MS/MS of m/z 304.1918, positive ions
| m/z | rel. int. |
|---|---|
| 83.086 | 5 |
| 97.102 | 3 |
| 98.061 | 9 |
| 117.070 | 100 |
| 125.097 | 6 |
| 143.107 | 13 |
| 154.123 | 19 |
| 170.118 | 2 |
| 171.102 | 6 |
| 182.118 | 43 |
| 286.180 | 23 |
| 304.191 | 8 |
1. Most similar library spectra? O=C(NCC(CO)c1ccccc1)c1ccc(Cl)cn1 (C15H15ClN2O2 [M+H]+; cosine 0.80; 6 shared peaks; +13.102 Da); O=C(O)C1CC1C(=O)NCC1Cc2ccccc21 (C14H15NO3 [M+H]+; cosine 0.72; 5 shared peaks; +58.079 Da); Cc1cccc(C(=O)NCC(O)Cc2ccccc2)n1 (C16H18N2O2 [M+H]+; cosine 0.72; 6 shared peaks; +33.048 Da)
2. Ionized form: [M+H]+
3. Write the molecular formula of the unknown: C18H25NO3
4. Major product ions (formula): 286.180 C18H24NO2+; 182.118 C10H16NO2+; 117.070 C9H9+
5. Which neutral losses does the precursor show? H2O (water) to 286.180
6. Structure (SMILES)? CC(C)CC(C)(CC(=O)O)C(=O)N1CCC1c1ccccc1
7. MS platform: Bruker timsTOF Pro 2
8. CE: 20 eV
